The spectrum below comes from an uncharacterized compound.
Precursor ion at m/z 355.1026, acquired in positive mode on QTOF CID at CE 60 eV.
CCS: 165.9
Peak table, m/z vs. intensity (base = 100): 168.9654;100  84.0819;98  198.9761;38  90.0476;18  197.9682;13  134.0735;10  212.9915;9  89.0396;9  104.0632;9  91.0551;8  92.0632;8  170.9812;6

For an [M+H]+ ion, the uncharged species has mass 355.1026 - 1.0073 = 354.0953 Da.
Allowing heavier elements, C16H23BrN2O2 fits at +2.9 ppm (RDBE 6).
Subformula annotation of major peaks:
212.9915 C9H10BrO+, loss of C7H14N2O
198.9761 C8H8BrO+, loss of C8H16N2O
197.9682 C8H7BrO+, loss of C8H17N2O
168.9654 C7H6Br+, loss of C9H18N2O2
134.0735 C9H10O+, loss of C7H14BrN2O
104.0632 C8H8+, loss of C8H16BrN2O2
90.0476 C7H6+, loss of C9H18BrN2O2
89.0396 C7H5+, loss of C9H19BrN2O2
84.0819 C5H10N+, loss of C11H14BrNO2; tetrahydropyridinium (piperidine type)
Fragment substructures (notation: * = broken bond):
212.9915 *CCc1cc(Br)ccc1OC
198.9761 *Cc1cc(Br)ccc1OC
197.9682 *Cc1cc(Br)ccc1OC
168.9654 *Cc1cc(Br)ccc1*
Result: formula C16H23BrN2O2, SMILES CNC1CCCN(C(=O)CCc2cc(Br)ccc2OC)C1
